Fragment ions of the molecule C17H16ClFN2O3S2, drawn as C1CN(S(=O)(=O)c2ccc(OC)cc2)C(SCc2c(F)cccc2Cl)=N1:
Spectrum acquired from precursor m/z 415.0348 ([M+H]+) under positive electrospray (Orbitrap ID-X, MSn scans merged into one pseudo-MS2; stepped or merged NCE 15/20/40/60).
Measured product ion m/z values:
+++ [>30%]:
143.0056 [C7H5ClF+] 415.0348 [C17H17ClFN2O3S2+]
++ [5-30%]:
95.0488 [C6H7O+] 123.0437 125.0593 135.0549 171.0110 [C7H7O3S+] 260.0181
